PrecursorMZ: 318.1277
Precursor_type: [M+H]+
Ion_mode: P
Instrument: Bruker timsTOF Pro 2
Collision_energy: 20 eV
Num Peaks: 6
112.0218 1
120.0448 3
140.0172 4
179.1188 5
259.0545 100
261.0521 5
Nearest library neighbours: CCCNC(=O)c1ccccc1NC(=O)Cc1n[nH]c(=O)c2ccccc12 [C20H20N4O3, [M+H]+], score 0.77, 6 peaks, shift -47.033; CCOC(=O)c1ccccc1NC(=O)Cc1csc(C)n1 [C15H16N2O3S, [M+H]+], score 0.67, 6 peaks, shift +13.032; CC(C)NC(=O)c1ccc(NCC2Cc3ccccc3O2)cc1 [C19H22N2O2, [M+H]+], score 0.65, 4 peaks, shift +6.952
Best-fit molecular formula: C16H19N3O2S
Which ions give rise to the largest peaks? 259.0545 C13H11N2O2S+; 179.1188 C10H15N2O+; 140.0172 C6H6NOS+; 120.0448 C7H6NO+
Structure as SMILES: CCCNC(=O)c1ccccc1NC(=O)Cc1csc(C)n1
